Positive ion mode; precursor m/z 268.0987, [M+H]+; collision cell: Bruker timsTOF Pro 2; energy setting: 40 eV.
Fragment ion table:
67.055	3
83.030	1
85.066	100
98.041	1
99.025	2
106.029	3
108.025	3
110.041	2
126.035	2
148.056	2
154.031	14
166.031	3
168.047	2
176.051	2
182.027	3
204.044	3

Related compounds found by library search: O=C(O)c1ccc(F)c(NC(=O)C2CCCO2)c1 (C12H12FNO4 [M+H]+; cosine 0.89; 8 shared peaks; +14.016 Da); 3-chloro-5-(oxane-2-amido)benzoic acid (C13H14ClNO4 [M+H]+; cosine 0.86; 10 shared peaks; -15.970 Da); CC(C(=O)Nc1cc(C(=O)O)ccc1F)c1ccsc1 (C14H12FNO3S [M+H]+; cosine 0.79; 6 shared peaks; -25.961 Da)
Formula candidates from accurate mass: C14H10FN5 (-2.2 ppm), C13H14FNO4 (+2.8 ppm), C13H17NO3S (-5.6 ppm), C11H11F2N5O (-6.5 ppm), C13H15ClFN3 (-9.1 ppm); 20 CHNOPSFCl formulas within 10 ppm
Suggest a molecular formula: C13H14FNO4
Can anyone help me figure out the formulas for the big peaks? 166.031 C8H5FNO2+; 154.031 C7H5FNO2+; 85.066 C5H9O+
Elucidated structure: O=C(O)c1ccc(F)c(NC(=O)C2CCCCO2)c1
So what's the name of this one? 4-fluoro-3-(oxane-2-amido)benzoic acid
